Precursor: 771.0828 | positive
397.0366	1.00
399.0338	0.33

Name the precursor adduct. [2M+Na]+. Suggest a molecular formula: C18H12ClFN2O4. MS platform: Bruker timsTOF Pro 2. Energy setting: 20 eV. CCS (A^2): 274.9.
